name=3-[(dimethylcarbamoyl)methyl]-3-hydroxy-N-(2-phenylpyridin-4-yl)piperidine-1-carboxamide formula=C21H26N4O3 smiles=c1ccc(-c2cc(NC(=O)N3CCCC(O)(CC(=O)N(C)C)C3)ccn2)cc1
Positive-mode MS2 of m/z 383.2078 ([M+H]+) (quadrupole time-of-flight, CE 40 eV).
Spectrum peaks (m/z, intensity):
96.0811=19 = C6H10N+,124.0763=3 = C7H10NO+,140.1073=3 = C8H14NO+,169.1341=15 = C9H17N2O+,187.1446=6 = C9H19N2O2+,197.0716=100 = C12H9N2O+
